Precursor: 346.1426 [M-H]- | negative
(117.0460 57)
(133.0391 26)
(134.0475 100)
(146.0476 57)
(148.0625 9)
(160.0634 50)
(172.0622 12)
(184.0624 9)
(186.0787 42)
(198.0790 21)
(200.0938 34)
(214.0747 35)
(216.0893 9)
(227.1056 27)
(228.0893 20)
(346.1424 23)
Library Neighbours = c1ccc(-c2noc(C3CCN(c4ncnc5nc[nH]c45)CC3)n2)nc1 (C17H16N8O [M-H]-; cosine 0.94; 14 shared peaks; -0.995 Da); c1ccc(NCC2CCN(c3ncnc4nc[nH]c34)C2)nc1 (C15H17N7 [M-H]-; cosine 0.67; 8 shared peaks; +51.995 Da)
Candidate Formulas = C18H17N7O (+1.2 ppm), C12H24F3N3O3S (+2.4 ppm), C14H25ClF3NO3 (+6.8 ppm), C10H24ClF2N7S (+8.1 ppm), C10H18FN9O4 (+9.5 ppm); 58 CHNOPSFCl formulas within 10 ppm
Formula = C18H17N7O
Precursor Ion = C18H16N7O-
Diagnostic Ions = 134.0475 = deprotonated adenine
Smiles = c1ccc(-c2noc(C3CCN(c4ncnc5nc[nH]c45)CC3)n2)cc1
Name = 6-[4-(3-phenyl-1,2,4-oxadiazol-5-yl)piperidin-1-yl]-7H-purine
Instrument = Bruker timsTOF Pro 2
Collision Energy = 40 eV
Ccs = 193.0
